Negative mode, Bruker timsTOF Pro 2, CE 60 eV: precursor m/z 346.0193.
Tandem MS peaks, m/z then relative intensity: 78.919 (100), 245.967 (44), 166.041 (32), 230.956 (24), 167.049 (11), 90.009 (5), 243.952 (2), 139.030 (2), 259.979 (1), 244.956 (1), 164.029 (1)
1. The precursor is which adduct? [M-H]-
2. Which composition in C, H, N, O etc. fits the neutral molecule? C15H14BrN3O2
3. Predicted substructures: alcohol, aniline nitrogen, nitrile, benzene ring, pyridine, aryl bromide
4. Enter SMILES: N#Cc1cnc2c(Br)cccc2c1NCC1(O)CCOC1
5. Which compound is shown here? 8-bromo-4-{[(3-hydroxyoxolan-3-yl)methyl]amino}quinoline-3-carbonitrile
